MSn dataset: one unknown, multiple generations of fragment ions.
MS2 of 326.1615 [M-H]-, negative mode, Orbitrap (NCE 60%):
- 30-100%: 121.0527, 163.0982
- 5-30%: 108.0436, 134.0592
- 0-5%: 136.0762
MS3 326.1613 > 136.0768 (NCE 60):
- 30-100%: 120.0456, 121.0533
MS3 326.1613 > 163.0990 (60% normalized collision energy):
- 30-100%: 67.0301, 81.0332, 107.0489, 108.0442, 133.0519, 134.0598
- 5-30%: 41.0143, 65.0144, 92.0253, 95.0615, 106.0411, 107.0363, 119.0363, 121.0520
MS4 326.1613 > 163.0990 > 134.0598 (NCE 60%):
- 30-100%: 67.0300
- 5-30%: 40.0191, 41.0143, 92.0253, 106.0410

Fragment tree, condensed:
C17H20N5O2- -(C9H10N4O)-> C8H10NO-
C17H20N5O2- -(C9H9NO2)-> C8H11N4- -(C2H5)-> C6H6N4-
Molecular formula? C17H21N5O2
Which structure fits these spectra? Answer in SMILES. COc1ccc(C)cc1NC(=O)Nc1cnc(N2CCCC2)nc1
